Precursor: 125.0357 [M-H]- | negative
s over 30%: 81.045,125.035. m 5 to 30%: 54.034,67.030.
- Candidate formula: C5H6N2O2
- Resolved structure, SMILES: O=C(O)Cn1cccn1
- Compound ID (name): 2-(1H-Pyrazol-1-Yl)Acetic Acid
- MS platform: Orbitrap ID-X
- Which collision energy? 20% (normalized)
